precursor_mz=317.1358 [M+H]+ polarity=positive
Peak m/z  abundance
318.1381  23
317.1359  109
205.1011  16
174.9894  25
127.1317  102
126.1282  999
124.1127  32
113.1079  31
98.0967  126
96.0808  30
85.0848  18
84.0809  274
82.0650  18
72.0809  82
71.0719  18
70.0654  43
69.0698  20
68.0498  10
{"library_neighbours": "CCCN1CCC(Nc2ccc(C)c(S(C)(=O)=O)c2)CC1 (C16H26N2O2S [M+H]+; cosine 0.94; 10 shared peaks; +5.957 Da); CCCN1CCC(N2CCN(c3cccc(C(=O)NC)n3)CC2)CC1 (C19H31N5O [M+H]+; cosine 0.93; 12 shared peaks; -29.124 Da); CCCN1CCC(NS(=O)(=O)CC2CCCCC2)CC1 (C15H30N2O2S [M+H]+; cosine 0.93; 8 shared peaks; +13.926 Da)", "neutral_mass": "316.1279", "candidate_formulas": "C14H24N2O2S2 (+1.9 ppm), C14H18F6O (+7.4 ppm), C11H26Cl2N4S (+9.5 ppm), C12H23F3N2S2 (+9.6 ppm); 48 CHNOPSFCl formulas within 10 ppm", "formula": "C14H24N2O2S2", "precursor_ion": "C14H25N2O2S2+", "fragments": "126.1282 C8H16N+; 124.1127 C8H14N+; 113.1079 C6H13N2+; 98.0967 C6H12N+; 96.0808 C6H10N+; 84.0809 C5H10N+; 72.0809 C4H10N+; 70.0654 C4H8N+", "smiles": "CCCN1CCC(NS(=O)(=O)c2ccc(CC)s2)CC1", "instrument": "Bruker timsTOF Pro 2", "collision_energy": "40 eV", "ccs": "172.7"}
